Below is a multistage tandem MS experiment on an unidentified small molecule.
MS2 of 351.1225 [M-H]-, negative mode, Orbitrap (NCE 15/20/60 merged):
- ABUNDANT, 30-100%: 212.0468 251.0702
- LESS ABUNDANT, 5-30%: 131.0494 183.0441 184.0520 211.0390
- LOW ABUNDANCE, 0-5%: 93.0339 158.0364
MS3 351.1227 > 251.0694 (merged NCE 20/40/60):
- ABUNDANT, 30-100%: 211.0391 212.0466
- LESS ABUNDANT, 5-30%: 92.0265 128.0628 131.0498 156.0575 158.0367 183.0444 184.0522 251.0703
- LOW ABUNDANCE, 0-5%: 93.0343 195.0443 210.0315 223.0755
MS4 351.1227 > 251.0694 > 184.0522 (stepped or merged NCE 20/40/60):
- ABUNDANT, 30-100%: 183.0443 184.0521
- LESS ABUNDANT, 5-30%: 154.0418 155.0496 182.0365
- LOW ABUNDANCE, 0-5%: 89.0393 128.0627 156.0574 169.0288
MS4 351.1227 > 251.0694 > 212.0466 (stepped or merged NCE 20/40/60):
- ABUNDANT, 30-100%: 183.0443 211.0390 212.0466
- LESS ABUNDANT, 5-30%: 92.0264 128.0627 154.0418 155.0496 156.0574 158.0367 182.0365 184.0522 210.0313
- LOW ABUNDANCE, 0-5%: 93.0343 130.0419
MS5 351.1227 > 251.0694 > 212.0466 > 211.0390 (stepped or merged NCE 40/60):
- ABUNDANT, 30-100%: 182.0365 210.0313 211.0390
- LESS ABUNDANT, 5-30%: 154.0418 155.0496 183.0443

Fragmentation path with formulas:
C21H19O5- -(C5H8O2)-> C16H11O3- -(C4H3O)-> C12H8O2-
C21H19O5- -(C5H8O2)-> C16H11O3- -(C3H3)-> C13H8O3- -(H)-> C13H7O3-
1. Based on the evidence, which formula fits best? C21H20O5
2. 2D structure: C#CCOc1ccc(C(=O)c2ccc(OCCCCC(=O)O)cc2)cc1
